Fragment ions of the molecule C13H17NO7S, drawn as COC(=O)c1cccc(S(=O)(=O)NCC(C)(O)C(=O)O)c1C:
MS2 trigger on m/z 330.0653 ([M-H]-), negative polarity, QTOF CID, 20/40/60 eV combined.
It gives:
strong (>30%): 228.0339 [C9H10NO4S-] 330.0661 [C13H16NO7S-]
medium (5-30%): 105.0588 149.0508 164.0714
weak (<5%): 77.9664 [NO2S-] 78.9737 [HNO2S-] 79.9817 [H2NO2S-] 132.0453
CCS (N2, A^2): 171.6
